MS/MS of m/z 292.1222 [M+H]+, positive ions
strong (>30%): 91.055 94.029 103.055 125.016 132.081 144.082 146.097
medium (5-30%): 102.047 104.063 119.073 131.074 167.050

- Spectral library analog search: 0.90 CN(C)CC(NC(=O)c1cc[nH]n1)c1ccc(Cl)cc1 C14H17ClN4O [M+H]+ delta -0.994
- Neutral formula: C15H18ClN3O
- Determine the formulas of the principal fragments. 146.097 C10H12N+, 132.081 C9H10N+, 125.016 C7H6Cl+, 94.029 C5H4NO+, 91.055 C7H7+
- Which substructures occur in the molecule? amide, tertiary amine, benzene ring, aryl chloride
- Proposed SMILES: CN(C)CC(NC(=O)c1ccc[nH]1)c1ccc(Cl)cc1
- Instrument: Bruker timsTOF Pro 2
- Energy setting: 60 eV
